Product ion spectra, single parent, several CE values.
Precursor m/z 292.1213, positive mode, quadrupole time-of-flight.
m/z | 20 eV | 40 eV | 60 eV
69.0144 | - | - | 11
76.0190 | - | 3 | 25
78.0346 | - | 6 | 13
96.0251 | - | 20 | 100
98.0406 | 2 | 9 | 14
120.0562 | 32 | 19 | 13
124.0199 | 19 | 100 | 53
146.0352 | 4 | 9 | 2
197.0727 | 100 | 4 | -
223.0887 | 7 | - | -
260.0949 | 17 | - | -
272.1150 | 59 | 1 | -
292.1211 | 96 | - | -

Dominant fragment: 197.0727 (C9H10FN2O2+) at low energy, 96.0251 (C5H3FN+) at high energy.
Q: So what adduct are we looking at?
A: [M+H]+
Q: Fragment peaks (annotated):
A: 272.1150 C13H14N5O2+; 260.0949 C12H11FN5O+; 197.0727 C9H10FN2O2+; 124.0199 C6H3FNO+; 98.0406 C5H5FN+; 96.0251 C5H3FN+
Q: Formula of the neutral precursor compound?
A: C13H14FN5O2
Q: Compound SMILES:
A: COC1CC(c2ncn[nH]2)N(C(=O)c2ccncc2F)C1
